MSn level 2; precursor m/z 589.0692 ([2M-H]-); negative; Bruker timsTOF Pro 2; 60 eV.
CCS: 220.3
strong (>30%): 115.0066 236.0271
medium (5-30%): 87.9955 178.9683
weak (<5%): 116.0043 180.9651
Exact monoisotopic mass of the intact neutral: 295.0394
Formula: C9H14ClN3O4S
Q: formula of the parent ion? C18H27Cl2N6O8S2-
Which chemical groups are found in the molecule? carboxylic acid; sulfonamide; pyrazole; aryl chloride
In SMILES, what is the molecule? C(=O)(O)CN(C(C)C)S(=O)(=O)c1c(Cl)cnn1C
